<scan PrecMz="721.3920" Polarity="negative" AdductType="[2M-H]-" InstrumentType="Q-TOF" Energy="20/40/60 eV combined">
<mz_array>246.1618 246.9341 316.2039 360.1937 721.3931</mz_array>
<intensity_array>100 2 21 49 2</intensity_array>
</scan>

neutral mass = 361.2002
formula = C19H27N3O4
rdbe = 8
name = 2-({3-[2-(azepan-1-yl)acetamido]phenyl}carbamoyl)-2,2-dimethylacetic acid
smiles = CC(C)(C(=O)O)C(=O)Nc1cccc(NC(=O)CN2CCCCCC2)c1
